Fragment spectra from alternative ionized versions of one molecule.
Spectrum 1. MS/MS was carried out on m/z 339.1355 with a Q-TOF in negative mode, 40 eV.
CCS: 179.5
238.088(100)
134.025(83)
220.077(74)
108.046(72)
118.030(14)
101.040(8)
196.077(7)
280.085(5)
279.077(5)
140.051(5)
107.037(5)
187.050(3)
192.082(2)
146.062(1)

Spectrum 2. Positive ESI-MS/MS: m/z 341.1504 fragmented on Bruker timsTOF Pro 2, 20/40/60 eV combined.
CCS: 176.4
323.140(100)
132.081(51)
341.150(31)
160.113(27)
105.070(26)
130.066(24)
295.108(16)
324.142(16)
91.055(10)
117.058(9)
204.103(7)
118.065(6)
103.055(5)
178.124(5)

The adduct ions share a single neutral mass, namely 340.1428 from 339.1355 as [M-H]-; 340.1431 from 341.1504 as [M+H]+.
{"formula": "C19H20N2O4", "fragments": "from the [M+H]+ precursor, 323.140 C19H19N2O3+; 160.113 C11H14N+; 132.081 C9H10N+; 130.066 C9H8N+; 105.070 C8H9+", "smiles": "O=C(Nc1ccccc1O)C(Cc1ccccc1)N1CCCOC1=O"}
